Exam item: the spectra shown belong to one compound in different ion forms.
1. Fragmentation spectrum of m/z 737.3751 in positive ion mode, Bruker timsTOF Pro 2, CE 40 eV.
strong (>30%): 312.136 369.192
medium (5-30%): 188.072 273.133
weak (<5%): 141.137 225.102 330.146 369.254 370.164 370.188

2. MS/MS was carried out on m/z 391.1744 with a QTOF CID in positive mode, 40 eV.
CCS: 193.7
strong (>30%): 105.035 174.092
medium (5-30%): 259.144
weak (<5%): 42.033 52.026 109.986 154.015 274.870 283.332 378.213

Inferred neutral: 368.1839 from 737.3751 as [2M+H]+; 368.1852 from 391.1744 as [M+Na]+
Candidate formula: C20H24N4O3. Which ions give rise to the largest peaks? from the [2M+H]+ precursor, 369.192 C20H25N4O3+, 225.102 C14H13N2O+, 188.072 C11H10NO2+. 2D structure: CCn1cc(C2CN(C(=O)c3ccc(C(=O)NC4CC4)cc3)CCO2)cn1.
